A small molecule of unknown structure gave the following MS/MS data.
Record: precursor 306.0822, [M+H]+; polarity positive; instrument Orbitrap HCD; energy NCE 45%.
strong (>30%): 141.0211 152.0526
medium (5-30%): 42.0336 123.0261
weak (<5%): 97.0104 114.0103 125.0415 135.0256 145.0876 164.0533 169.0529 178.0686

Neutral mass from [M+H]+: 306.0822 - 1.0073 = 305.0749 Da.
Of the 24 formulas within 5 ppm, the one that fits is C15H16ClN3S (-1.4 ppm, RDBE 9).
Formulas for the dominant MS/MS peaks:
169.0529 C8H10ClN2+, loss of C7H7NS
152.0526 C8H10NS+, loss of C7H7ClN2
141.0211 C6H6ClN2+, loss of C9H11NS
123.0261 C7H7S+, loss of C8H10ClN3
42.0336 C2H4N+, loss of C13H13ClN2S
Substructures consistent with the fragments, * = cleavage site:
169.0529 *C1CN(c2ccncc2Cl)C1
152.0526 *C(*)N1CCc2sccc2C1
123.0261 *CCc1sccc1C*
Pretty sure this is Clc1cnccc1N1CC(N2CCc3sccc3C2)C1 - formula checks out as C15H16ClN3S.
